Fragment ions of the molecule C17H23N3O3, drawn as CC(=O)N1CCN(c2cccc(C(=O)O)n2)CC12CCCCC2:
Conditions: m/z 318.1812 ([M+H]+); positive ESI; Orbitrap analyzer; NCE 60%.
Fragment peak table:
> 30 %: 86.0598 [C4H8NO+], 95.0854 [C7H11+], 165.0657 [C8H9N2O2+] | 5–30 %: 44.0495 [C2H6N+], 55.0542 [C4H7+], 67.0541 [C5H7+], 93.0697 [C7H9+], 119.0602 [C7H7N2+], 121.0758 [C7H9N2+], 162.1024 [C9H12N3+], 259.1438 [C15H19N2O2+] | ≤ 5 %: 96.0442 [C5H6NO+]
